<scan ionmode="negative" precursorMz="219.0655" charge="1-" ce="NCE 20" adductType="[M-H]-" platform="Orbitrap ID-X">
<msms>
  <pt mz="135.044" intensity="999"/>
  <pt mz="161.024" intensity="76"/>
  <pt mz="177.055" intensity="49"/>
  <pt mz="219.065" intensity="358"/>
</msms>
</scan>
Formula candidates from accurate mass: C7H13ClN4O2 (+0.3 ppm), C6H13N4O3P (+1.1 ppm), C10H14F2OS (-2.6 ppm), C13H13FS (+2.6 ppm), C12H12O4 (-3.6 ppm); 6 CHNOPSFCl formulas within 5 ppm. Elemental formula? C12H12O4. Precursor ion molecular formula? C12H11O4-. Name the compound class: Phenols. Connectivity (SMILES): CC(=O)C=C(O)C=Cc1ccc(O)c(O)c1. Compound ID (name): hispolon. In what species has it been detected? Inonotus hispidus, Phellinus merrillii and 2 more.
